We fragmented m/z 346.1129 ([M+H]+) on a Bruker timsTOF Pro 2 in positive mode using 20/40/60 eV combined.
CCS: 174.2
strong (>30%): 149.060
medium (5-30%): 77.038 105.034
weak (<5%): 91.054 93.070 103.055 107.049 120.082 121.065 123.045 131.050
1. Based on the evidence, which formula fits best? C18H19NO4S
2. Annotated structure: Cc1ccc(NC(=O)CS(=O)Cc2cccc3c2OCCO3)cc1
